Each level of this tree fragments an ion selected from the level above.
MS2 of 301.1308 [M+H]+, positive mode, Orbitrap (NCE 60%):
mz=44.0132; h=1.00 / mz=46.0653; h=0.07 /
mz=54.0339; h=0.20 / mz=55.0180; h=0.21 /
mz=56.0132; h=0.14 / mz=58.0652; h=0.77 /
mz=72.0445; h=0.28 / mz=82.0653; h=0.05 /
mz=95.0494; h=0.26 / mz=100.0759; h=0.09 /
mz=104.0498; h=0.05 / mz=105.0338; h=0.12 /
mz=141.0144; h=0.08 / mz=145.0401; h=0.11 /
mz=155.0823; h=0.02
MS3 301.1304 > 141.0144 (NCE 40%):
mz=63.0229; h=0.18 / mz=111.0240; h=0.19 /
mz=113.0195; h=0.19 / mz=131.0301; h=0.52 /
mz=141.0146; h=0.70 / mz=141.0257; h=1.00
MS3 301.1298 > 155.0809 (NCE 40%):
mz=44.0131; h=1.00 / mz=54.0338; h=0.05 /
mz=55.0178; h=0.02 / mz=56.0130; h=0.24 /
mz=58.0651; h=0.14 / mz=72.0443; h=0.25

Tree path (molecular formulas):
C15H17N4O3+ -(C8H6N2O)-> C7H11N2O2+
1. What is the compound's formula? C15H16N4O3
2. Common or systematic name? N-ethyl-1-(5-phenyl-1,3,4-oxadiazole-2-carbonyl)azetidine-3-carboxamide
3. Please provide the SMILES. CCNC(=O)C1CN(C(=O)c2nnc(-c3ccccc3)o2)C1
